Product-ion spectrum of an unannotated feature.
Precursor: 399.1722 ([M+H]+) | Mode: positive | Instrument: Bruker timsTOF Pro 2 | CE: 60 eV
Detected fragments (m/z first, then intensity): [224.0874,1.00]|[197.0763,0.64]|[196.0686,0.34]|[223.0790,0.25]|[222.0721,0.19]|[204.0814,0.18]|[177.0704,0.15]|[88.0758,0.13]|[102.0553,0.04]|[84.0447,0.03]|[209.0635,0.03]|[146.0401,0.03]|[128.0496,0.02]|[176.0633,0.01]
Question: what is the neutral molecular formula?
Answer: C22H23FN2O4
Question: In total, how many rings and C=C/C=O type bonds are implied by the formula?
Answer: 12
Question: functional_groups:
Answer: carboxylic acid; amide; methoxy; benzene ring; indole; aryl fluoride
Question: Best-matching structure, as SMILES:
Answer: COCC(C)(NC(=O)CCc1c(-c2ccc(F)cc2)[nH]c2ccccc12)C(=O)O
